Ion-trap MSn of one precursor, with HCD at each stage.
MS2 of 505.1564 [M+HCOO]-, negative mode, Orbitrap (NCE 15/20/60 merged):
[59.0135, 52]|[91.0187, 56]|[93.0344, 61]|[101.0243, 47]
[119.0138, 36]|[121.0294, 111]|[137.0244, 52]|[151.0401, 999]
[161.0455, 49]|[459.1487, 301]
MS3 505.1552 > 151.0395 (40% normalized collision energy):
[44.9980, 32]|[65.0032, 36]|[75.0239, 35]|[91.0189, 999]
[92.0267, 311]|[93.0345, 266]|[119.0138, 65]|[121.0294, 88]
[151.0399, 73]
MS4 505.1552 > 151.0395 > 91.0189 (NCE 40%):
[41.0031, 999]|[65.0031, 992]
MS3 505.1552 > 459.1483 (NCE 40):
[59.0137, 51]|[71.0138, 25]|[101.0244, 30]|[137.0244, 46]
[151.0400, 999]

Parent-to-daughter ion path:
C21H29O14- -(C13H22O11)-> C8H7O3- -(C2H4O2)-> C6H3O-
C21H29O14- -(CH2O2)-> C20H27O12-
FORMULA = C20H28O12
CLASS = Organooxygen compounds / Carbohydrates and carbohydrate conjugates
SMILES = COC(=O)c1ccccc1OC1OC(CO)C(O)C(O)C1OC1OC(C)C(O)C(O)C1O
